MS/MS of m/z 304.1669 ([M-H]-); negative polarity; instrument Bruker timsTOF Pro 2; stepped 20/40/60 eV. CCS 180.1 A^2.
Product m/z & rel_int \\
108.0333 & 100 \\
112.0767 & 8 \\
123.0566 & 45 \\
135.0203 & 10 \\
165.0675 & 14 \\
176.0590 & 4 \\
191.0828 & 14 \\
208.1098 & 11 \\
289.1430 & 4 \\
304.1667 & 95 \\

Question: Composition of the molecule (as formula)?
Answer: C16H23N3O3
Question: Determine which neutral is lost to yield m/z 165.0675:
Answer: C8H13NO
Question: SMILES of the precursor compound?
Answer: COc1ccc(NC(=O)CC(C)NC(=O)C2CCCC2)cn1
